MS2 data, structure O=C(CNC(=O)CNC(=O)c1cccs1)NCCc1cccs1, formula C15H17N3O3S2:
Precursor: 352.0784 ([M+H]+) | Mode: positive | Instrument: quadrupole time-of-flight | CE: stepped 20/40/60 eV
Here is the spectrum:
mz = [75.0556, 110.9902, 111.0269, 112.9858, 113.0225, 128.0534, 140.0164, 168.0121, 185.0747, 187.0695]
intensity = [9, 100, 38, 4, 2, 19, 16, 31, 75, 3]
assignment = ["C2H7N2O+", "C5H3OS+", "C6H7S+", "", "", "C6H10NS+", "", "", "", ""]
